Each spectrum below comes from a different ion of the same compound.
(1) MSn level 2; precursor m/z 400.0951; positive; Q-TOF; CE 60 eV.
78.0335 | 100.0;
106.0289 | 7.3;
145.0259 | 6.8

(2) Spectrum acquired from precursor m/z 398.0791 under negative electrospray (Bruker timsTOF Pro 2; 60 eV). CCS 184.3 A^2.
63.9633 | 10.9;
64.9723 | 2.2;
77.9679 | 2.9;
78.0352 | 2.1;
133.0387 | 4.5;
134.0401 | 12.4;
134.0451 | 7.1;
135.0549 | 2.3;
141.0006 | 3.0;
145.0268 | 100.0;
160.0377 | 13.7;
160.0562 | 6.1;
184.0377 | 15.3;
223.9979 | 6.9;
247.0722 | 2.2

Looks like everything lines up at 399.0878 from 400.0951 as [M+H]+; 399.0864 from 398.0791 as [M-H]- neutral.
1. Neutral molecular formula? C17H16F3N3O3S
2. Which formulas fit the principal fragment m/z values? from the [M-H]- precursor, 145.0268 C7H4F3-; 141.0006 C6H5O2S-; 63.9633 O2S-
3. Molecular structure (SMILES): O=C(c1ccccn1)N1CCC(NS(=O)(=O)c2ccccc2C(F)(F)F)C1
